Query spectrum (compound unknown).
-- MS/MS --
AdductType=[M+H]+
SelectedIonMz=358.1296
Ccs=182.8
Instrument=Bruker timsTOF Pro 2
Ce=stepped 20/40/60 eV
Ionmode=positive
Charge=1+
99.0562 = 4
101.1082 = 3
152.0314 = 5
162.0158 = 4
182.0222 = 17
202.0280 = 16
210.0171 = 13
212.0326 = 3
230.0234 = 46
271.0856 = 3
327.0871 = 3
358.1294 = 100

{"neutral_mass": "357.1213", "precursor_ion": "C15H16F4N5O+", "fragments": "327.0871 C14H11F4N4O+; 99.0562 C4H7N2O+", "neutral_losses": "CH5N (methylamine) to 327.0871", "formula": "C15H15F4N5O", "groups": "amide, secondary amine, benzene ring, pyrrolidine, trifluoromethyl, aryl fluoride", "smiles": "c1(C(=O)N(C)C2CCNC2)nnn(-c2cccc(F)c2)c1C(F)(F)F"}
